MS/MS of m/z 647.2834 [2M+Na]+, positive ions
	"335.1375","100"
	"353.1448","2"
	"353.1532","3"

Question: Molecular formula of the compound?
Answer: C18H20N2O3
Question: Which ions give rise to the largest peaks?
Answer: 335.1375 C18H20N2NaO3+
Question: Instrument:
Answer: Bruker timsTOF Pro 2
Question: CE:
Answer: stepped 20/40/60 eV
Question: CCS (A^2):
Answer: 268.4
